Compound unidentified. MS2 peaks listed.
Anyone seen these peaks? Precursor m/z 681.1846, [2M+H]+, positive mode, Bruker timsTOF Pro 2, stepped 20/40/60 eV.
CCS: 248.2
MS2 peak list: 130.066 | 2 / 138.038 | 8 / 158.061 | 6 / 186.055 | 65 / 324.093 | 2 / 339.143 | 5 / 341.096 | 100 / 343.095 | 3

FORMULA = C18H16N2O3S
RDBE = 12
GROUPS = amide; benzene ring
SMILES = n1coc(-c2ccc(C)cc2)c1C(=O)Nc1ccc(S(C)=O)cc1
NAME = N-(4-methanesulfinylphenyl)-5-(4-methylphenyl)-1,3-oxazole-4-carboxamide
